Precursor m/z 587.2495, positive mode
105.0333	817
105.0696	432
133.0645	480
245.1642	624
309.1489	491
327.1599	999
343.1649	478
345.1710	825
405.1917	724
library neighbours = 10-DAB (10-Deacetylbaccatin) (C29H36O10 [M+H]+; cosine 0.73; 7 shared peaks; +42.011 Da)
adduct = [M+H]+
neutral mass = 586.2414
formula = C31H38O11
fragments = 405.1917 C22H29O7+; 345.1710 C20H25O5+; 327.1599 C20H23O4+; 309.1489 C20H21O3+; 105.0333 C7H5O+
instrument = Orbitrap ID-X, MSn scans merged into one pseudo-MS2
collision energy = merged NCE 15/20/40/60
